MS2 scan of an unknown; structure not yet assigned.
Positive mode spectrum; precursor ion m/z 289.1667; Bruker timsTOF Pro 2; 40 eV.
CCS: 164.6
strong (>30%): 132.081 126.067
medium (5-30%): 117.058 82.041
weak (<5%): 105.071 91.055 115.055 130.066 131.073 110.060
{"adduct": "[M+H]+", "precursor_ion": "C15H21N4O2+", "diagnostic_ions": "91.055 = benzyl/tropylium", "formula": "C15H20N4O2", "smiles": "COCCc1ccccc1NCc1nnc2n1CCOC2"}
